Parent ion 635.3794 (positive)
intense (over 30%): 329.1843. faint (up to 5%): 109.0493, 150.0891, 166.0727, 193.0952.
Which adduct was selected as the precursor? [2M+Na]+
Which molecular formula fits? C17H26N2O3
Rings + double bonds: 6
Canonical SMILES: Cc1cc(C)c(C)c(OCCC(=O)NCC(C)(C)C(N)=O)c1
Instrument: Bruker timsTOF Pro 2
Which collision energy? 60 eV
CCS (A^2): 251.0
